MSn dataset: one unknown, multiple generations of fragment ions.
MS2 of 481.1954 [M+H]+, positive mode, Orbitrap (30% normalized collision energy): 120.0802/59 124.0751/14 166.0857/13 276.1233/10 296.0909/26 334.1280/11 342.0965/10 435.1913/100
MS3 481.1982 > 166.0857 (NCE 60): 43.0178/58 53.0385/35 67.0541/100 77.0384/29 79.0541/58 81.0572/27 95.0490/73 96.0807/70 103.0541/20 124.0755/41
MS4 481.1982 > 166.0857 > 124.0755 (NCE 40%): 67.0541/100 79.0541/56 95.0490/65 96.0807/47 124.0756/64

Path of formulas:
C26H29N2O7+ -(C17H17NO5)-> C9H12NO2+ -(C2H2O)-> C7H10NO+
1. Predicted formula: C26H28N2O7
2. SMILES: CC(=O)N1CCC2(CC1)CC(=O)c1ccc(OCC(=O)NC(Cc3ccccc3)C(=O)O)cc1O2
